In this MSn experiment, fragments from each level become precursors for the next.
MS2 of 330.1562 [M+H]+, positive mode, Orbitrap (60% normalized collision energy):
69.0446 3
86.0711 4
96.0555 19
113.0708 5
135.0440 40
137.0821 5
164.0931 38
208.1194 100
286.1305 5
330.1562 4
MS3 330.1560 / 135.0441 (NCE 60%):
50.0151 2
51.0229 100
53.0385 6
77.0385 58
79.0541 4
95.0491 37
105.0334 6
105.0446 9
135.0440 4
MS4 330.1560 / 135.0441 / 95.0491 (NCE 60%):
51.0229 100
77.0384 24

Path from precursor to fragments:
C16H20N5O3+, minus C8H13N5O gives C8H7O2+, minus C2O gives C6H7O+
- Which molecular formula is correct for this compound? C16H19N5O3
- Proposed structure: Nc1nc(N2CCOCC2)nc(N)c1Cc1ccc2c(c1)OCO2
